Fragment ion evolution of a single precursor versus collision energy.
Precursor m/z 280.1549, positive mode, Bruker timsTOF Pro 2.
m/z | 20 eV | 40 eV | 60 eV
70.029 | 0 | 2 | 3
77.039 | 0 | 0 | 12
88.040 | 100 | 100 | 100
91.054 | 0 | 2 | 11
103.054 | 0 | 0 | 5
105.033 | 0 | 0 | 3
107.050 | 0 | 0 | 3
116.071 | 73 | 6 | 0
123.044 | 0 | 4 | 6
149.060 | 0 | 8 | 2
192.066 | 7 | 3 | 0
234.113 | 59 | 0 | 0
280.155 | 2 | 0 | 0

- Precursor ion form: [M+H]+
- Exercise: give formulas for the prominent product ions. 234.113 C13H16NO3+, 116.071 C5H10NO2+, 91.054 C7H7+, 88.040 C3H6NO2+, 77.039 C6H5+
- Proposed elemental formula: C15H21NO4
- Any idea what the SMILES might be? CCOC(=O)NCCOc1cccc2c1OC(C)(C)C2
